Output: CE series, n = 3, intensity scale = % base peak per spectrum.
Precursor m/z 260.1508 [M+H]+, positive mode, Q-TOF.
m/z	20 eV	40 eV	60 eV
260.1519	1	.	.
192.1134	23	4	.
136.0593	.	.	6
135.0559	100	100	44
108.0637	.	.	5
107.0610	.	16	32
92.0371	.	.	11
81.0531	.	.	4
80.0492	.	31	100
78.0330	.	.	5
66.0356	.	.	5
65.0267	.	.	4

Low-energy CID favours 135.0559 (C7H7N2O+), whereas high-energy CID favours 80.0492 (C5H6N+).
Which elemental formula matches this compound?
C13H17N5O
SMILES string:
CNc1ccc(C(=O)NC(C)Cn2cccn2)cn1
